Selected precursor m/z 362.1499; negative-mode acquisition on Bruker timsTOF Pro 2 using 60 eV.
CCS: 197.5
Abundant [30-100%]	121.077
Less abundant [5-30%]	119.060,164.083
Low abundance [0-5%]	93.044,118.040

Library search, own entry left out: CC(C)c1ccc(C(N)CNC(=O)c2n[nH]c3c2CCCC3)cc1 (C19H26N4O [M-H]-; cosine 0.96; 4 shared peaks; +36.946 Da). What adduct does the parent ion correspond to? [M-H]-. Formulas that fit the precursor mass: C12H27ClFN3O6 (-0.2 ppm), C15H26ClN3O5 (+3.0 ppm), C21H21N3O3 (-3.1 ppm), C19H26ClN3S (+9.9 ppm); 69 CHNOPSFCl formulas within 10 ppm. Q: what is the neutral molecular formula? C21H21N3O3. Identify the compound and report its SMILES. O=C(O)CC(NC(=O)c1cnn2c1CCCC2)c1ccc2ccccc2c1.
